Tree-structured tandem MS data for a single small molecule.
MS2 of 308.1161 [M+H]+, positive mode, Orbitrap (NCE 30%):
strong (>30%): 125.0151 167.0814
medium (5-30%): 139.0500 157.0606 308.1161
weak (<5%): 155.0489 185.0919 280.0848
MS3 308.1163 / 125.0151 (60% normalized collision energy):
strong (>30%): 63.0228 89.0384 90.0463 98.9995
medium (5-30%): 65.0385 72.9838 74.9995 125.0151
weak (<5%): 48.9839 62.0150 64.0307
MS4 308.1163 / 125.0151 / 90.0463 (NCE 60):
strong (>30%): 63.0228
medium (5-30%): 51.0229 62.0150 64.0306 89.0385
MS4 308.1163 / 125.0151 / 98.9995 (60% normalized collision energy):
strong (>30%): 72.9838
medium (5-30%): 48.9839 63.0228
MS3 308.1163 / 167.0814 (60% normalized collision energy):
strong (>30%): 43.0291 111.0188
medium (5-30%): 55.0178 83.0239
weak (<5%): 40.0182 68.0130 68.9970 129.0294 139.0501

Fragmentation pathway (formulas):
C15H19ClN3O2+, minus C8H13N3O2 gives C7H6Cl+, minus Cl gives C7H6+
C15H19ClN3O2+, minus C8H13N3O2 gives C7H6Cl+, minus C2H2 gives C5H4Cl+
C15H19ClN3O2+, minus C7H8ClN gives C8H11N2O2+
1. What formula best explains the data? C15H18ClN3O2
2. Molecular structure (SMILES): CCOc1nn(CC)cc1C(=O)NCc1ccc(Cl)cc1
